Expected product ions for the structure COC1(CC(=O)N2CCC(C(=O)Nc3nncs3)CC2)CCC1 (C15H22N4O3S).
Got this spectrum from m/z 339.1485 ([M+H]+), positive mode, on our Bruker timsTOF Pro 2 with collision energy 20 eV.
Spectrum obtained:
|Product m/z|intensity [%]|Annotation|
|:---|:---|:---|
|112.0763|19|C6H10NO+|
|206.1189|4|C12H16NO2+|
|213.0818|5|C8H13N4OS+|
|239.0604|12|C9H11N4O2S+|
|307.1229|100|C14H19N4O2S+|
|339.1494|23|C15H23N4O3S+|
Collision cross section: 258.2
